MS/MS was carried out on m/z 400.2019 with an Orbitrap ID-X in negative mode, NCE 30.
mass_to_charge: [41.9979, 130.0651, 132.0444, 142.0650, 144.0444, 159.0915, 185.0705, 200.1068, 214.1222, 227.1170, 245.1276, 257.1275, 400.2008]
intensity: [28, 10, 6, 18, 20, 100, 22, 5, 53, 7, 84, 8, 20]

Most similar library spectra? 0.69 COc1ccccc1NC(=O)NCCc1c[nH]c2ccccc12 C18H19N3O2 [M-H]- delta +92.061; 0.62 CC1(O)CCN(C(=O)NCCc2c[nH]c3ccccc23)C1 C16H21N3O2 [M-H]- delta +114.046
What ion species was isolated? [M-H]-
Candidate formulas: C12H32ClN9O2S (+0.9 ppm), C18H24FN9O (+1.0 ppm), C25H27N3O2 (-2.9 ppm), C21H23N9 (+3.8 ppm), C14H32FN5O5S (-4.1 ppm); 38 CHNOPSFCl formulas within 5 ppm
Composition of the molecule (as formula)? C25H27N3O2
Anyone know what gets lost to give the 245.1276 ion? C11H9N
Class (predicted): Amino acids, peptides, and analogues
Enter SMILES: CC(C)CC(C(=O)N1CCc2[nH]c3ccccc3c2C1)N1Cc2ccccc2C1=O
